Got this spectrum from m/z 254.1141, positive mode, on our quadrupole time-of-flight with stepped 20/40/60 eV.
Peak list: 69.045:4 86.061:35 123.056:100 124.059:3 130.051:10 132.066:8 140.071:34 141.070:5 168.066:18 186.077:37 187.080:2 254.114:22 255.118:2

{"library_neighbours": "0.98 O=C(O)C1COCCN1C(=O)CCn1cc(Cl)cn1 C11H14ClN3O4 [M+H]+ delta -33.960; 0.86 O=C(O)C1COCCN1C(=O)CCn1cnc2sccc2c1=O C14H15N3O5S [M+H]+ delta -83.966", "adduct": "[M+H]+", "neutral_mass": "253.1063", "candidate_formulas": "C11H15N3O4 (+2.2 ppm), C8H16FN3O5 (-2.3 ppm), C9H20NO5P (-4.3 ppm), C11H18ClF2NO (+9.2 ppm), C10H18F2NO2P (+9.9 ppm); 15 CHNOPSFCl formulas within 10 ppm", "formula": "C11H15N3O4", "precursor_ion": "C11H16N3O4+", "groups": "carboxylic acid, amide, morpholine, pyrazole", "smiles": "O=C(O)C1COCCN1C(=O)CCn1cccn1"}
